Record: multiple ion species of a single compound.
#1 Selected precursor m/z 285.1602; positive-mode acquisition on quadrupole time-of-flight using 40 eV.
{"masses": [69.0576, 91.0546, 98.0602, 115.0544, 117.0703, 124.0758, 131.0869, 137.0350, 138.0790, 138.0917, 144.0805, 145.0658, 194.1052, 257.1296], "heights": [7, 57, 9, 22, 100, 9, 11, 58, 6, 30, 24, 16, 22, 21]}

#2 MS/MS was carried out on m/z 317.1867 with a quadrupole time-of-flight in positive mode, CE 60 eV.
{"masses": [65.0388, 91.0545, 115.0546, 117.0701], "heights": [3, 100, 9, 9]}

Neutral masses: 316.1791 from 285.1602 as [M+H-CH3OH]+, 316.1794 from 317.1867 as [M+H]+.
Formula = C18H24N2O3
Fragments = from the [M+H-CH3OH]+ precursor, 144.0805 C10H10N+; 138.0917 C8H12NO+; 137.0350 C6H5N2O2+; 117.0703 C9H9+; 91.0546 C7H7+
Smiles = COC(=O)N1CCC(NC(=O)C2(Cc3ccccc3)CCC2)C1
